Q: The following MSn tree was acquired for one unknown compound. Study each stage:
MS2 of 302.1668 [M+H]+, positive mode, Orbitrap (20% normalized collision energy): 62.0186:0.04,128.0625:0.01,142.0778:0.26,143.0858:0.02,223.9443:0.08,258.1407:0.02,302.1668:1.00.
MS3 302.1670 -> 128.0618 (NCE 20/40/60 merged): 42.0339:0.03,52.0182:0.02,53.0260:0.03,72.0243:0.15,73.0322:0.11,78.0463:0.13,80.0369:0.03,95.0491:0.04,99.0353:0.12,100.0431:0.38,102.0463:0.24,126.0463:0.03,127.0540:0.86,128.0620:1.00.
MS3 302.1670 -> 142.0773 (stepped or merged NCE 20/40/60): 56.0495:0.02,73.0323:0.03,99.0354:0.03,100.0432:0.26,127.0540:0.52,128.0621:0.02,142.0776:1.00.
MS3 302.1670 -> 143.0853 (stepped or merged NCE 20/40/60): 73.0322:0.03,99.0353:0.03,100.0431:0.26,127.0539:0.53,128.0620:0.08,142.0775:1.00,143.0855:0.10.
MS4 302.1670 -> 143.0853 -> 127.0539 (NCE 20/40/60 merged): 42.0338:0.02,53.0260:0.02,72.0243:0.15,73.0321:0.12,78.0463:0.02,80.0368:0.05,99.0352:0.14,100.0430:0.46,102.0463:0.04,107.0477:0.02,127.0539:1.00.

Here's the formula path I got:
C17H21FN3O+ -(C12H14O)-> C5H7FN3+
C17H21FN3O+ -(C11H12O)-> C6H9FN3+
C17H21FN3O+ -(C6H10FN3O)-> C11H11+ -(CH4)-> C10H7+
Formula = C17H20FN3O
Smiles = C(Nc1ncnc(CC)c1F)C1(c2ccccc2)CC(O)C1
